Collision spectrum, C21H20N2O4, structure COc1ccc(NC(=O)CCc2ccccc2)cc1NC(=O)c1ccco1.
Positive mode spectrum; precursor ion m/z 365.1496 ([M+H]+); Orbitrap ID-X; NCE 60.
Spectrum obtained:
```
95.012 (1.00) <C5H3O2+>
165.066 (0.65) <C8H9N2O2+>
137.071 (0.22) <C7H9N2O+>
105.070 (0.13) <C8H9+>
122.047 (0.05)
123.055 (0.04)
91.054 (0.04) <C7H7+>
```
